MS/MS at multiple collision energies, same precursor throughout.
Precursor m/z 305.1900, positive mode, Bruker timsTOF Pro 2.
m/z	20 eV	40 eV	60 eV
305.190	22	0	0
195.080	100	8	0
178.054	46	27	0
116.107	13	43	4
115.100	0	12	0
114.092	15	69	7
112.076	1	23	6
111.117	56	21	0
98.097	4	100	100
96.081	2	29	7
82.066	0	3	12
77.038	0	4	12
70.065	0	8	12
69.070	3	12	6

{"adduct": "[M+H]+", "fragments": "178.054 C6H12NO3S+; 116.107 C6H14NO+; 115.100 C6H13NO+; 114.092 C6H12NO+; 112.076 C6H10NO+; 111.117 C8H15+; 98.097 C6H12N+; 96.081 C6H10N+", "formula": "C14H28N2O3S", "smiles": "CC1CN(S(=O)(=O)NC2CCCC(C)C2C)CC(C)O1"}
